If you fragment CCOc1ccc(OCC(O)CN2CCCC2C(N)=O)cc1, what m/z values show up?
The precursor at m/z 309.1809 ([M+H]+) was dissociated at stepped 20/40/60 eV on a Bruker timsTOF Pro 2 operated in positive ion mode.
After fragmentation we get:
ABUNDANT, 30-100% | 264.160	309.181
LESS ABUNDANT, 5-30% | 83.073	84.081
LOW ABUNDANCE, 0-5% | 82.066	110.097	121.065
